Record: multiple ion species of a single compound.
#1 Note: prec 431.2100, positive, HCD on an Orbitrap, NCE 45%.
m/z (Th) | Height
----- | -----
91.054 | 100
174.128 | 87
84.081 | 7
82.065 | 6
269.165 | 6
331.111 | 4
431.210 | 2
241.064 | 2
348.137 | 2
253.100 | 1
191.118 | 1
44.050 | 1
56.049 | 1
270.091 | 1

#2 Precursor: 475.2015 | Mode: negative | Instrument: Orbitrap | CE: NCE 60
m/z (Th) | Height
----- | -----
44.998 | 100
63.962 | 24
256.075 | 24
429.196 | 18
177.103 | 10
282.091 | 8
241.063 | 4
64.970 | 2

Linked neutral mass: 430.2027 from 431.2100 as [M+H]+; 430.2033 from 475.2015 as [M+HCOO]-
formula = C22H30N4O3S
fragments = from the [M+HCOO]- precursor, 429.196 C22H29N4O3S-; 282.091 C12H16N3O3S-; 256.075 C10H14N3O3S-; 177.103 C10H13N2O-; 63.962 O2S-
smiles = CCN1CCCn2cc(S(=O)(=O)NC3CCN(Cc4ccccc4)CC3)cc2C1=O
name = N-(1-BENZYLPIPERIDIN-4-YL)-2-ETHYL-1-OXO-1H,2H,3H,4H,5H-PYRROLO[1,2-A][1,4]DIAZEPINE-8-SULFONAMIDE
